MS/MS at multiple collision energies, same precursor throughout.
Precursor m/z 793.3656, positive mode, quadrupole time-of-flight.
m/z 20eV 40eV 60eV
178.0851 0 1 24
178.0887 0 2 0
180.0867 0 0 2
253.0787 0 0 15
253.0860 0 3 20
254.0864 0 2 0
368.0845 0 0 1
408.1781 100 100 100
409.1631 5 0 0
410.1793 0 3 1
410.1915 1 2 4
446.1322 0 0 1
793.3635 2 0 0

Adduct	[2M+Na]+
Fragments	408.1781 C22H27NNaO5+; 253.0860 C16H13O3+; 178.0851 C10H12NO2+
Formula	C22H27NO5
Smiles	c1cc(C(=O)N(CCC(=O)O)C2CCOCC2)oc1-c1cccc(C(C)C)c1
